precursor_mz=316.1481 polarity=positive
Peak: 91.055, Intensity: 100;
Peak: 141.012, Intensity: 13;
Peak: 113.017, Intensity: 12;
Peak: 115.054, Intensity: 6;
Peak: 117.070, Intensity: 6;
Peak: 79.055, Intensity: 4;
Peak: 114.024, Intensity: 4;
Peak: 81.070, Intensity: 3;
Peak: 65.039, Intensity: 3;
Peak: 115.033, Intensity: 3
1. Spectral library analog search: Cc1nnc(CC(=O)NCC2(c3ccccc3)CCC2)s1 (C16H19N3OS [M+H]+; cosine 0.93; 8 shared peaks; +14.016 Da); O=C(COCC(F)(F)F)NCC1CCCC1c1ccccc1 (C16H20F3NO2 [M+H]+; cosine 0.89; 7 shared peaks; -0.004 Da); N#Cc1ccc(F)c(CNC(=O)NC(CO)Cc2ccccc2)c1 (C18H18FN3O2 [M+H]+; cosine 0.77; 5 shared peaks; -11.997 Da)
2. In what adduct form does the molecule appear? [M+H]+
3. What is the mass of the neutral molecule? 315.1405
4. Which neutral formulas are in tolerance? C17H21N3OS (+0.9 ppm), C14H19F6N (-4.3 ppm), C11H24Cl2FN5 (+4.9 ppm), C18H22NO2P (+6.4 ppm); 35 CHNOPSFCl formulas within 10 ppm
5. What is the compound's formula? C17H21N3OS
6. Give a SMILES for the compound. Cc1nnc(CC(=O)NCC2(c3ccccc3)CCCC2)s1
7. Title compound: 2-(5-methyl-1,3,4-thiadiazol-2-yl)-N-[(1-phenylcyclopentyl)methyl]acetamide
8. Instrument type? Bruker timsTOF Pro 2
9. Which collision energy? 60 eV
10. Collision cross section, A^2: 177.9
